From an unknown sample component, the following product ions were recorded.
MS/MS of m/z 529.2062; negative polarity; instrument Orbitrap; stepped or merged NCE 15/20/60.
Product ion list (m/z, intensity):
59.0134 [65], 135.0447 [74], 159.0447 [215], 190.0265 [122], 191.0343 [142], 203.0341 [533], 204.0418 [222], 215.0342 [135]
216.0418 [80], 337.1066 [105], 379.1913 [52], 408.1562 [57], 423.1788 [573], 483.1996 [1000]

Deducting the [M+HCOO]- adduct from the precursor gives 529.2062 - 44.9982 = 484.2080 Da.
Only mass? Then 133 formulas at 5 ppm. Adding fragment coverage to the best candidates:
C28H33FO4S -0.7 ppm, 100%
C24H24N10O2 -0.8 ppm, 100%
C23H34ClFN4O2S +1.0 ppm, 100%
C27H32O8 -3.6 ppm, 98%
Coverage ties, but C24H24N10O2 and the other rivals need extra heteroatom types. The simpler C27H32O8 is right (-3.6 ppm; RDBE 12).
Annotated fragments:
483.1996 C27H31O8-, loss of formic acid from the adduct (CH2O2)
423.1788 C25H27O6-, loss of C3H6O4
204.0418 C11H8O4-, loss of C17H25O6
203.0341 C11H7O4-, loss of C17H26O6
159.0447 C10H7O2-, loss of C18H26O8
Best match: Chrodrimanin B (C27H32O8), SMILES C1(=O)OC(C)C(OC(C)=O)c2c3c(cc(O)c21)OC1(C)C(O)CC2C(C)(C)C(=O)C=CC2(C)C1C3
What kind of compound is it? Terpene lactones
Known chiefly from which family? Trichocomaceae
